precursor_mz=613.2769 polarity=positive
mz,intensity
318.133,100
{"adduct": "[2M+Na]+", "neutral_mass": "295.1433", "formula": "C16H17N5O", "fragments": "318.133 C16H17N5NaO+", "instrument": "Bruker timsTOF Pro 2", "collision_energy": "60 eV", "ccs": "232.0"}
